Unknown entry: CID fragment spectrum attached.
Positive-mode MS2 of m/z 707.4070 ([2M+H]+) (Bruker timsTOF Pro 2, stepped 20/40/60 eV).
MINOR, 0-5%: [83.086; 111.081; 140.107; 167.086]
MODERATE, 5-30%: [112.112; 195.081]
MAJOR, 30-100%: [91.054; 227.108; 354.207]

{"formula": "C22H27NO3", "smiles": "COc1cc(CNC(=O)C2CCCCC2)ccc1OCc1ccccc1", "name": "N-{[4-(benzyloxy)-3-methoxyphenyl]methyl}cyclohexanecarboxamide"}
